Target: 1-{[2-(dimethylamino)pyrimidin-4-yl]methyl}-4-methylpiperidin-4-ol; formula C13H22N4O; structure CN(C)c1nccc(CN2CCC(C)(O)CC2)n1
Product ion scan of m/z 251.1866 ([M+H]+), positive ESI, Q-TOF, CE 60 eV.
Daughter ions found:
tall: m/z 82.0662 [C5H8N+],93.0453 [C5H5N2+],94.0534 [C5H6N2+],110.0974 [C7H12N+],122.0724 [C6H8N3+],137.0962
medium: m/z 80.0507 [C5H6N+],81.0462 [C4H5N2+],95.0616 [C5H7N2+],95.0738 [C6H9N+],98.0964 [C6H12N+],108.0688,119.0619 [C7H7N2+],124.0887 [C6H10N3+],128.1076 [C7H14NO+],136.0876 [C7H10N3+]
Collision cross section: 158.4
